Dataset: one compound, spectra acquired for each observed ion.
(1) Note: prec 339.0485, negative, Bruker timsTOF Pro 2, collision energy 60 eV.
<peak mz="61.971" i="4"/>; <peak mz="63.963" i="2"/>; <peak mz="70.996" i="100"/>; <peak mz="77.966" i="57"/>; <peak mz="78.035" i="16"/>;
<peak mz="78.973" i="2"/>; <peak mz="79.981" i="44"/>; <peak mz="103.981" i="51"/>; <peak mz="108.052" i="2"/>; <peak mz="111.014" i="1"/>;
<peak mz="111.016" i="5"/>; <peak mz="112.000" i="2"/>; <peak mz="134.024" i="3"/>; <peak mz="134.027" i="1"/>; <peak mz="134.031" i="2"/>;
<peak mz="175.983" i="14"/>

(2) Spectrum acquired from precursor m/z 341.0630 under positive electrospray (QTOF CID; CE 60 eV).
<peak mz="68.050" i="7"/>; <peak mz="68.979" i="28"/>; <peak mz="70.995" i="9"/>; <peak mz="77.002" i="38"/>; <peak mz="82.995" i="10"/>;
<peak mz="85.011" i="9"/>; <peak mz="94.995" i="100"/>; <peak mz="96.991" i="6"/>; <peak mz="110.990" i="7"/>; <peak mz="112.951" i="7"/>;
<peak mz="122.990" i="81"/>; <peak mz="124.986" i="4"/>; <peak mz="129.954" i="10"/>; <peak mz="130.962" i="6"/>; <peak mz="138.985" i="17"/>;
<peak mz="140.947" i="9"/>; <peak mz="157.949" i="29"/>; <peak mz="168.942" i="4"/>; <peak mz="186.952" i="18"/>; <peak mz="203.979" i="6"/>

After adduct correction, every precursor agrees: 340.0558 from 339.0485 as [M-H]-, 340.0557 from 341.0630 as [M+H]+.
FORMULA	C14H16N2O4S2
FRAGMENTS	from the [M+H]+ precursor, 186.952 C6H3O3S2+, 157.949 C5H2O2S2+, 129.954 C4H2OS2+, 122.990 C6H3OS+, 94.995 C5H3S+
SMILES	CCOc1ccccc1NC(=O)c1sc(S(N)(=O)=O)cc1C
